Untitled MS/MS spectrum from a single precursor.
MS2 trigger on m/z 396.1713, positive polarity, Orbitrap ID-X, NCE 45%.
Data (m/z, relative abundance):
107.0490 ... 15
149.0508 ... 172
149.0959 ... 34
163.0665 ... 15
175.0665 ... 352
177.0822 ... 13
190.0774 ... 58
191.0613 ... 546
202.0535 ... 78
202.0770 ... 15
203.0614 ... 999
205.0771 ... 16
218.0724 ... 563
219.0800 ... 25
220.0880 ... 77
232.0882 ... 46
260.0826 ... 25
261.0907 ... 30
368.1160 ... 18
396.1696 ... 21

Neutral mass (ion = [M+H]+): 396.1713 - 1.0073 = 395.1640 Da.
Elemental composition C22H22FN3O3 (-1.3 ppm, RDBE 13), picked from 49 formulas within 5 ppm.
Main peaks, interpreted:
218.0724 C11H9FN3O+, loss of C11H14O2
203.0614 C11H8FN2O+, loss of C11H15NO2
191.0613 C10H8FN2O+, loss of C12H15NO2
175.0665 C10H8FN2+, loss of C12H15NO3
149.0508 C8H6FN2+, loss of C14H17NO3
Verdict: CC(C)c1ccc(OCC(=O)N2CCc3nc4ccc(F)cn4c(=O)c3C2)cc1 (formula C22H22FN3O3).
